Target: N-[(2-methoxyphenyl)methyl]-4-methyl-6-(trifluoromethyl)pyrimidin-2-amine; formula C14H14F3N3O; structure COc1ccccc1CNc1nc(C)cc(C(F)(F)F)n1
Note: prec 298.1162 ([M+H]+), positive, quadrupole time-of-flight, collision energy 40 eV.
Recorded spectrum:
strong (>30%): 91.0542 [C7H7+] 121.0649 [C8H9O+]
medium (5-30%): 93.0699 [C7H9+] 190.0591 [C7H7F3N3+]
weak (<5%): 65.0381 [C5H5+] 77.0379 [C6H5+] 143.0413 [C6H5F2N2+] 170.0529 [C7H6F2N3+]
